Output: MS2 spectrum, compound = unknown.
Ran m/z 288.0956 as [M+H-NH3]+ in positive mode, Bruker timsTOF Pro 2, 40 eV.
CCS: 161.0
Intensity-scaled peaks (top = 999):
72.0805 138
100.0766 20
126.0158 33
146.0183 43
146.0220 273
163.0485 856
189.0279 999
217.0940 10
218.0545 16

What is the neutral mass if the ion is [M+H-NH3]+? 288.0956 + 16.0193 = 304.1149 Da.
Elemental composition C12H15F3N4O2 (+0.5 ppm, RDBE 6), picked from 43 formulas within 10 ppm.
Main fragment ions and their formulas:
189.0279 C7H4F3N2O+, loss of C5H9NO
163.0485 C6H6F3N2+, loss of C6H7NO2
146.0220 C6H3F3N+, loss of C6H10N2O2
72.0805 C4H10N+, loss of C8H3F3N2O2
These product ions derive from CC(C)(CNC(=O)Nc1cc(C(F)(F)F)ccn1)C(N)=O, molecular formula C12H15F3N4O2.
